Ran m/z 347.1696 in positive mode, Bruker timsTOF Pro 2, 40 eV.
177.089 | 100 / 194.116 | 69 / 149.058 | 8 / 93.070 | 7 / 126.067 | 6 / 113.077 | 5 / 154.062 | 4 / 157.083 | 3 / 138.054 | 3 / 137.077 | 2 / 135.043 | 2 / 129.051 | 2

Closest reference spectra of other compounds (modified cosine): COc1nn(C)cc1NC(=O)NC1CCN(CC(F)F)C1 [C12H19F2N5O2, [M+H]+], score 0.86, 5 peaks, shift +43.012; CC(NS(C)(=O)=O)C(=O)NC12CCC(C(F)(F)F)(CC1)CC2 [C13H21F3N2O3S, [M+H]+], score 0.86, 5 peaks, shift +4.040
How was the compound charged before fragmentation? [M+H]+
Formulas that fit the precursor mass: C15H21F3N4O2 (+1.9 ppm), C13H26N6OS2 (+4.0 ppm), C13H29F2N2O2PS (-9.3 ppm), C15H27N2O5P (-9.9 ppm); 59 CHNOPSFCl formulas within 10 ppm
Chemical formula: C15H21F3N4O2
State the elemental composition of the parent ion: C15H22F3N4O2+
Interpreted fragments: 194.116 C9H15F3N+; 177.089 C9H12F3+; 154.062 C6H8N3O2+; 149.058 C7H8F3+; 93.070 C7H9+
Predicted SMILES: COc1nn(C)cc1NC(=O)N1C2CCC1CC(CC(F)(F)F)C2
